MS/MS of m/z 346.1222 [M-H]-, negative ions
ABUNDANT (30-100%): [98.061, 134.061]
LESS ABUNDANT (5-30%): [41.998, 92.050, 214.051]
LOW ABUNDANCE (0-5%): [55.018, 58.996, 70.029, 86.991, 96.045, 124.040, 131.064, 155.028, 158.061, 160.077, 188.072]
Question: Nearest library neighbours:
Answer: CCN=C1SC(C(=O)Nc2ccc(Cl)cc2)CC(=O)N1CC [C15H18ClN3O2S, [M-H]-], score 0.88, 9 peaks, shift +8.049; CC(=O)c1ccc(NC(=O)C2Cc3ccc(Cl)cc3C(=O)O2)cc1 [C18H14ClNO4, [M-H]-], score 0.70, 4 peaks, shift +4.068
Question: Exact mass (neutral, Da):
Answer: 347.1304
Question: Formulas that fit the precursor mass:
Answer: C12H21F4N3O2S (+1.2 ppm), C17H21N3O3S (-2.6 ppm), C13H23ClN5O2P (+4.9 ppm); 37 CHNOPSFCl formulas within 5 ppm
Question: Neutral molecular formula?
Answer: C17H21N3O3S
Question: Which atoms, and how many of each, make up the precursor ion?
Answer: C17H20N3O3S-
Question: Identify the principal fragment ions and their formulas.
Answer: 214.051 C12H8NO3-, 134.061 C8H8NO-, 98.061 C5H8NO-, 92.050 C6H6N-, 41.998 CNO-
Question: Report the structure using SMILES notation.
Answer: CCN=C1SC(CC(=O)Nc2ccc(C(C)=O)cc2)C(=O)N1CC
Question: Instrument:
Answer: Orbitrap ID-X
Question: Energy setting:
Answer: NCE 60
